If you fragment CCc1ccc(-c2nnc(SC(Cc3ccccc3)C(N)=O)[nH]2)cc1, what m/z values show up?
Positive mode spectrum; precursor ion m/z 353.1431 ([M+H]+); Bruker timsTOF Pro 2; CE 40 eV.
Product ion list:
strong (>30%): 132.0818 [C9H10N+] 308.1223 [C18H18N3S+]
medium (5-30%): 91.0551 [C7H7+] 103.0548 [C8H7+] 135.0272 [C8H7S+] 174.1038 [C10H12N3+] 204.0597 [C10H10N3S+] 206.0754 [C10H12N3S+] 274.1339 310.1207
weak (<5%): 105.0713 [C8H9+] 118.0652 [C8H8N+] 120.0820 [C8H10N+] 146.0727 [C8H8N3+]
Collision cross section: 185.4
